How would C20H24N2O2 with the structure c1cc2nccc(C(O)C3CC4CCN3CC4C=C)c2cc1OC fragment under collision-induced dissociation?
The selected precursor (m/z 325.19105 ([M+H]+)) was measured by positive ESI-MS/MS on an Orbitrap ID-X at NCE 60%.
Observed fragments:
mass/charge	int %	label
44.04950	14	C2H6N+
53.03858	14	C4H5+
55.05422	17	C4H7+
67.05418	20	C5H7+
79.05412	89	C6H7+
80.04939	12	C5H6N+
81.06977	100	C6H9+
82.06503	16	C5H8N+
160.07575	52	C10H10NO+
172.07578	61	C11H10NO+
173.08367	19	C11H11NO+
184.07599	35	C12H10NO+
186.09149	29	C12H12NO+
198.09154	19	C13H12NO+
210.09168	11	C14H12NO+
251.11813	11	C16H15N2O+
